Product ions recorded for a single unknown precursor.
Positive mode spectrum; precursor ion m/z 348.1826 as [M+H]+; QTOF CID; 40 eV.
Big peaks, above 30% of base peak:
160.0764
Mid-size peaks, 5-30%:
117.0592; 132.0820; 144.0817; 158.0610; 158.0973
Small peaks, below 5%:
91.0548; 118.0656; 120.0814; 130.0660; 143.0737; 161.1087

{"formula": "C20H21N5O", "smiles": "Cc1ccc(-n2cc(C(=O)N3CCN(c4ccccc4)CC3)nn2)cc1"}
